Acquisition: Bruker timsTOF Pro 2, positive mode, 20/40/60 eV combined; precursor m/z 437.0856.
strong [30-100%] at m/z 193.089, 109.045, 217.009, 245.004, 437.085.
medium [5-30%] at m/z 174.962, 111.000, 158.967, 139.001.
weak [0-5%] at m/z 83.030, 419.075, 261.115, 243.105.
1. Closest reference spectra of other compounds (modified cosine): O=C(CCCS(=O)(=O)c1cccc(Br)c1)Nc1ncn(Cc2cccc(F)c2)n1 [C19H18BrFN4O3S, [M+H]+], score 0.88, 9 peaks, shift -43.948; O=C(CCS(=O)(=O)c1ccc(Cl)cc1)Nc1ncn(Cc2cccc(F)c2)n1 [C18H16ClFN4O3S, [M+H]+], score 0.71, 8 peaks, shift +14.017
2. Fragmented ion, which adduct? [M+H]+
3. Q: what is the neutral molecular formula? C19H18ClFN4O3S
4. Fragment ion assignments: 245.004 C10H10ClO3S+; 174.962 C6H4ClO2S+; 109.045 C7H6F+
5. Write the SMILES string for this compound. O=C(CCCS(=O)(=O)c1ccc(Cl)cc1)Nc1ncn(Cc2cccc(F)c2)n1
